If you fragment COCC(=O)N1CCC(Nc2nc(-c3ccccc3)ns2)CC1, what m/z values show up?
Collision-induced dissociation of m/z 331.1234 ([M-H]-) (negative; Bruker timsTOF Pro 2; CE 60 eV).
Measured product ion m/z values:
INTENSE (> 30 %): 124.0883 | MODERATE (5–30 %): 88.0398; 196.1096 | FAINT (≤ 5 %): 67.0296; 122.0733
Collision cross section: 194.8
